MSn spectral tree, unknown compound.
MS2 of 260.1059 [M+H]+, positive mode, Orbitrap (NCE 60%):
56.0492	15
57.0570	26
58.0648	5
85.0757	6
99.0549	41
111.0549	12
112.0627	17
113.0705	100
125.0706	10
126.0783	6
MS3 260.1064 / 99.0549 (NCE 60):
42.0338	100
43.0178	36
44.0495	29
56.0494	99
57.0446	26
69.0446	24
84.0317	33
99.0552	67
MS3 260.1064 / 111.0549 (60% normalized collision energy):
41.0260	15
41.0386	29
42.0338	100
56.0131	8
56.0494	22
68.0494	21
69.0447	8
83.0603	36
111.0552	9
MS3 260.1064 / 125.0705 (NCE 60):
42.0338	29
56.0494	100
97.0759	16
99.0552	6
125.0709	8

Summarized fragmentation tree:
C10H18N3O3S+, minus C6H11NO2S gives C4H7N2O+
C10H18N3O3S+, minus C5H11NO2S gives C5H7N2O+
C10H18N3O3S+, minus C4H9NO2S gives C6H9N2O+
{"formula": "C10H17N3O3S", "smiles": "CN1CC2CN(S(=O)(=O)C3CC3)CCN2C1=O"}
